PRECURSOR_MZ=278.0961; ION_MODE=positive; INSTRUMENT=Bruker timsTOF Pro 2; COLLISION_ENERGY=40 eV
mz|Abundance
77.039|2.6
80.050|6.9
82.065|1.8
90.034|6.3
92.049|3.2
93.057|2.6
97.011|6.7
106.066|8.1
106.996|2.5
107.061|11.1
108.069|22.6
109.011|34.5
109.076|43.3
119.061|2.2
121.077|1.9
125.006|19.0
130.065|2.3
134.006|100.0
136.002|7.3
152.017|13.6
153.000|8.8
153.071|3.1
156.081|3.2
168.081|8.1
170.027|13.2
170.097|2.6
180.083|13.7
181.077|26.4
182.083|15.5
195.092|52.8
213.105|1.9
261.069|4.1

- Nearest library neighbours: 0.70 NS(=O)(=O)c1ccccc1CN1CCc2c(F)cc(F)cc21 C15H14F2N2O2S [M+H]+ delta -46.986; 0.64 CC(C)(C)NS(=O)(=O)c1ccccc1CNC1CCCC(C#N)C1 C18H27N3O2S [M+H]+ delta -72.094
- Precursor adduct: [M+H]+
- Elemental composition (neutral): C13H15N3O2S
- Which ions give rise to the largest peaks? 170.027 C7H8NO2S+; 153.000 C7H5O2S+; 152.017 C7H6NOS+; 125.006 C6H5OS+; 109.076 C6H9N2+; 109.011 C6H5S+; 108.069 C6H8N2+; 107.061 C6H7N2+
- Give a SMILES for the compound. O=S(=O)(Nc1cnccc1C)c1ccccc1CN
